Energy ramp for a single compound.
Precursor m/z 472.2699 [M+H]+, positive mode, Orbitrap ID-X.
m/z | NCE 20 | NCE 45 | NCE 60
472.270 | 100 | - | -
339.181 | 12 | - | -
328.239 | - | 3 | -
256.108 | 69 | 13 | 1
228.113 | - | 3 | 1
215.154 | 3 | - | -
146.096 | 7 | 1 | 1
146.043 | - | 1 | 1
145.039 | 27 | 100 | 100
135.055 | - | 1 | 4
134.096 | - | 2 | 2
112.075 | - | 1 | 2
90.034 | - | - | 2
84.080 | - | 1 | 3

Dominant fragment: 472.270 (C28H34N5O2+) at low energy, 145.039 (C8H5N2O+) at high energy.
What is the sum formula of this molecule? C28H33N5O2
Can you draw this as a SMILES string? CC1Cc2ccccc2N1C1CCN(C(=O)C2CCCN(C(=O)c3ccc4[nH]ncc4c3)C2)CC1
